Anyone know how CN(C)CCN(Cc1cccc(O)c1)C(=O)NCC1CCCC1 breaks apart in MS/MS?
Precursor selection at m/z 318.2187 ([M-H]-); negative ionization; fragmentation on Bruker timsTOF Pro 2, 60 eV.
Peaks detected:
106.0425 (100)
120.0449 (6)
193.1348 (6)
